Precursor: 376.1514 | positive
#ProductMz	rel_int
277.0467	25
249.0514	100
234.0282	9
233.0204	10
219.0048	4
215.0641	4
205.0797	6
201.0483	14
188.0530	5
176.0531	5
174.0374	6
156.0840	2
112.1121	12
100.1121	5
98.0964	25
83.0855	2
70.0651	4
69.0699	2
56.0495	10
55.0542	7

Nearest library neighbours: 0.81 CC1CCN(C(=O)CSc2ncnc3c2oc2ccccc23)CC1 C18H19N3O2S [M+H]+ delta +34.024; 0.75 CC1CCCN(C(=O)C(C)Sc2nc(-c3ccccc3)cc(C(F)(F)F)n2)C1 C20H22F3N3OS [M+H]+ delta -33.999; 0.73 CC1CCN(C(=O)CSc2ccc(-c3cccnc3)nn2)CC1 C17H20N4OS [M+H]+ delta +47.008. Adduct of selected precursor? [M+H]+. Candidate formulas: C19H25N3OS2 (+0.6 ppm), C16H21ClF3N5 (+1.0 ppm), C16H26NO7P (-1.5 ppm), C18H21F4NO3 (-4.4 ppm), C27H18FN (+4.8 ppm); 45 CHNOPSFCl formulas within 5 ppm. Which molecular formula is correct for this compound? C19H25N3OS2. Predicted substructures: amide, thioether, piperidine, thiophene, pyrimidine. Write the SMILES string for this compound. CC1CCN(C(=O)CSc2ncnc3sc4c(c23)CCC(C)C4)CC1. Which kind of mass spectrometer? Orbitrap ID-X. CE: NCE 60.
